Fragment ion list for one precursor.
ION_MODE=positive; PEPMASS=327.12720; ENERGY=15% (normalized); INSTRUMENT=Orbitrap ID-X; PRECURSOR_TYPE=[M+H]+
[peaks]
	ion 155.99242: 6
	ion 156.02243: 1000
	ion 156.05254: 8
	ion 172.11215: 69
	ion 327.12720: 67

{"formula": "C17H18N4OS", "groups": "thioether; benzene ring; indole", "smiles": "Cn1cnnc1SCC(=O)n1c2c(c3ccccc31)CCCC2"}
